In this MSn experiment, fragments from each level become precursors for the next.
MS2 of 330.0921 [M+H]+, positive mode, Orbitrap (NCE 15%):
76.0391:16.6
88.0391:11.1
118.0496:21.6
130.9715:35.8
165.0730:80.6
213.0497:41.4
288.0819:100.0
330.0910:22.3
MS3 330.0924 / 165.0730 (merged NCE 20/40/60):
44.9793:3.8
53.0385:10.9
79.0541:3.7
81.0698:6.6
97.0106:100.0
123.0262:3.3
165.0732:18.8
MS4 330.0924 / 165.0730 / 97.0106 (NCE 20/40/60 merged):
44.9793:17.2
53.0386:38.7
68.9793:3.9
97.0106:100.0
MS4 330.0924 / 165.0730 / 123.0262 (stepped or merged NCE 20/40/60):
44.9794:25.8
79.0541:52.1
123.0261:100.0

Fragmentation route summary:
C15H21ClNO3S+, minus C5H8ClNO3 gives C10H13S+, minus C3H6 gives C7H7S+
FORMULA	C15H20ClNO3S
SMILES	C1CCCC(CN(CC(=O)O)C(C)=O)(c2ccc(Cl)s2)C1
